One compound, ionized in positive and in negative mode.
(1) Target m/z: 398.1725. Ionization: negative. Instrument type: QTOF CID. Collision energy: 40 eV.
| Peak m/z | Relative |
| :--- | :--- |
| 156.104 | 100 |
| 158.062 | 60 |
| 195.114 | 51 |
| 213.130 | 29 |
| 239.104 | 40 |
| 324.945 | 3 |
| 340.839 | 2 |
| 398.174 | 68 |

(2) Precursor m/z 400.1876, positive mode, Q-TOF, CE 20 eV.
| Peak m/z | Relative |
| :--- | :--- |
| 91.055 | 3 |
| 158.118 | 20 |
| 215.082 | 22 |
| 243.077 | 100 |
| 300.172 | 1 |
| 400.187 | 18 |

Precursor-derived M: 399.1798 from 398.1725 as [M-H]-; 399.1803 from 400.1876 as [M+H]+.
{"formula": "C21H25N3O5", "fragments": "from the [M-H]- precursor, 156.104 C8H14NO2-", "smiles": "C(c1ccccc1)n1ccc(=O)n(CC(=O)N2CCCC(CCC(=O)O)C2)c1=O"}
